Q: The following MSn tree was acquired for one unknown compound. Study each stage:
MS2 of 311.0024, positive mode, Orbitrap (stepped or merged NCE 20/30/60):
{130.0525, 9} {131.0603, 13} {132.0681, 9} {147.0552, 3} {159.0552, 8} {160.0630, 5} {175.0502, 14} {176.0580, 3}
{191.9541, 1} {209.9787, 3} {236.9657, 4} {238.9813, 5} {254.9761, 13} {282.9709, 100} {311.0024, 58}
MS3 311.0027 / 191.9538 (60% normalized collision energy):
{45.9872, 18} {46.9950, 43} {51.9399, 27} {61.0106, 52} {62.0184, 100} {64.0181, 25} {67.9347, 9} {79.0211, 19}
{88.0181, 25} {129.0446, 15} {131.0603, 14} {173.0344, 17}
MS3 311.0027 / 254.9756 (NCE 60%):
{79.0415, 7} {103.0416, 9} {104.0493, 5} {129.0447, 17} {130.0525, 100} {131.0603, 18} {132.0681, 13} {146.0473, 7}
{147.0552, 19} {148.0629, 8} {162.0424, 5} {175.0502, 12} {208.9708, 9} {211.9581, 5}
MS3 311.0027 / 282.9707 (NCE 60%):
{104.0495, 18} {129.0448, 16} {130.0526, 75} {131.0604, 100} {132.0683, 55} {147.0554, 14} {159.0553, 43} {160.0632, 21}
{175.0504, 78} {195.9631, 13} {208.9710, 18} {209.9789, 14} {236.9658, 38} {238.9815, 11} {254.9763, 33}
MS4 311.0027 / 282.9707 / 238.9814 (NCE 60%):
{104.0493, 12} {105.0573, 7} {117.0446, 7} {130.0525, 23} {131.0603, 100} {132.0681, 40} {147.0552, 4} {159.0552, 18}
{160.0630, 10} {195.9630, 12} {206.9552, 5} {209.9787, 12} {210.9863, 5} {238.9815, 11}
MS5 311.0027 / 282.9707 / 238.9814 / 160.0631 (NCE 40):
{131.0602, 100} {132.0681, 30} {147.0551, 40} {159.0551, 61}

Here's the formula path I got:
C12H12BrN2O3+, minus C3H4O gives C9H8BrN2O2+
C12H12BrN2O3+, minus C2H4 gives C10H8BrN2O3+, minus CO2 gives C9H8BrN2O+, minus Br gives C9H8N2O+
Adduct	[M+H]+
Formula	C12H11BrN2O3
Smiles	CCOC(=O)c1cnc2ccc(OC)nc2c1Br
